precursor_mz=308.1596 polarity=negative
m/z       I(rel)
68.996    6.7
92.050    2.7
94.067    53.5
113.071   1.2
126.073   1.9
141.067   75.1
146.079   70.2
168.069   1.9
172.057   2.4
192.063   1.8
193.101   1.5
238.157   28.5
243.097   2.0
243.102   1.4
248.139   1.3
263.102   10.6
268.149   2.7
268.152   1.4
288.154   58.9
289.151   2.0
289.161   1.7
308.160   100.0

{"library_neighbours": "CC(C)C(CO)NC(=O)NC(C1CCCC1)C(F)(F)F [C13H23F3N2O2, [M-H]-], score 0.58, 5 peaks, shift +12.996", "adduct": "[M-H]-", "formula": "C13H22F3N3O2", "fragments": "288.154 C13H20F2N3O2-; 146.079 C7H10F2N-; 141.067 C6H9N2O2-", "smiles": "CC(NC(=O)NC(C1CCCC1)C(F)(F)F)C(=O)N(C)C", "instrument": "Bruker timsTOF Pro 2", "collision_energy": "20 eV", "ccs": "167.2"}
